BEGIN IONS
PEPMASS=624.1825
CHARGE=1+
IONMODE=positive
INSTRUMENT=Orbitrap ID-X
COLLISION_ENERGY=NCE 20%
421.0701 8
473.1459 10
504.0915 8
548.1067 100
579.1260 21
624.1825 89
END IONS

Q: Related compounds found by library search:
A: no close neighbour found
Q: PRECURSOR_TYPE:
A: [M+H]+
Q: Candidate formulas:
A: C40H22FN5O2 (-0.8 ppm), C29H27F2N7O5S (-1.6 ppm), C25H38ClN3O9S2 (+2.3 ppm), C26H36ClF6NO3S2 (+3.7 ppm); 424 CHNOPSFCl formulas within 5 ppm
Q: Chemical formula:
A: C29H27F2N7O5S
Q: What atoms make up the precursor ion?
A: C29H28F2N7O5S+
Q: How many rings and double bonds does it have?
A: 19
Q: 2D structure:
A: CONC(=O)Nc1ccc(-c2sc3c(c2CN(C)C)c(=O)n(-c2ccc(OC)nn2)c(=O)n3Cc2c(F)cccc2F)cc1
Q: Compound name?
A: Relugolix
